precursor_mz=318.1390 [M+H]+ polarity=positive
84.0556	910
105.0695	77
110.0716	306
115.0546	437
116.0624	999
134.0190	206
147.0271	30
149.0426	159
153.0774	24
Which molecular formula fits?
C15H19N5OS
What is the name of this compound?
1-(3,4-dihydro-2H-1-benzothiopyran-4-yl)-3-[1-(4-methyl-4H-1,2,4-triazol-3-yl)ethyl]urea
Please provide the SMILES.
CC(NC(=O)NC1CCSc2ccccc21)c1nncn1C
Instrument:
Bruker timsTOF Pro 2
Which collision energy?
60 eV
CCS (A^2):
170.1
